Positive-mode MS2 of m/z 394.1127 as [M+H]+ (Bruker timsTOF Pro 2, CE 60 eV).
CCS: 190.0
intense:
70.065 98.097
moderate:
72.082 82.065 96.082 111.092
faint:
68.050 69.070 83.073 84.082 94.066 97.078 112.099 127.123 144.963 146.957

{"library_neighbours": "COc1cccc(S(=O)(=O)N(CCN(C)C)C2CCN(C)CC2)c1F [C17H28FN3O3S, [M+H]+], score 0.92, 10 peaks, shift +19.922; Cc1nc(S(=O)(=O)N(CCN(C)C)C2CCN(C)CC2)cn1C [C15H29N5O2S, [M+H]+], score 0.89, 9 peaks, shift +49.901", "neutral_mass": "393.1045", "formula": "C16H25Cl2N3O2S", "smiles": "CN(C)CCN(C1CCN(C)CC1)S(=O)(=O)c1ccc(Cl)c(Cl)c1", "name": "3,4-dichloro-N-[2-(dimethylamino)ethyl]-N-(1-methylpiperidin-4-yl)benzene-1-sulfonamide"}
